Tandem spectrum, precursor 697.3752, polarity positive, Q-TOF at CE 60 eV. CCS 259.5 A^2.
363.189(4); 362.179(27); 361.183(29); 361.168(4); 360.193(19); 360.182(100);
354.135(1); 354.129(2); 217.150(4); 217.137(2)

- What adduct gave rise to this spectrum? [2M+Na]+
- Determine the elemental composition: C16H27N5OS
- Assign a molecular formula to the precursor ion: C32H54N10NaO2S2+
- Compound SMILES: CSC1(CNC(=O)N2CCCC(Cn3nc(C)nc3C)C2)CC1
